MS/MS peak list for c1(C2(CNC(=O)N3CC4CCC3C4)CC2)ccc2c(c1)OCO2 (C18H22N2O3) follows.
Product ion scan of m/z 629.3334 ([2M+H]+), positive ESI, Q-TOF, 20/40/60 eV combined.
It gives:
315.1709[100%] [C18H23N2O3+]  141.1016[10%] [C7H13N2O+]  124.0758[52%] [C7H10NO+]  96.0809[4%] [C6H10N+]  81.0697[14%] [C6H9+]  80.0496[11%] [C5H6N+]
Ion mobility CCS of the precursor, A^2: 247.0
